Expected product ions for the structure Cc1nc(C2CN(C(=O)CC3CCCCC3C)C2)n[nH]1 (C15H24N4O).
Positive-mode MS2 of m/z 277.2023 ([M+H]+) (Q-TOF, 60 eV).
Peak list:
w (0-5%): [96.056 [C4H6N3+], 81.045 [C4H5N2+], 69.045, 69.071 [C5H9+]]
m (5-30%): [122.071 [C6H8N3+], 84.056 [C3H6N3+], 95.086 [C7H11+]]
s (30-100%): [110.072 [C5H8N3+]]
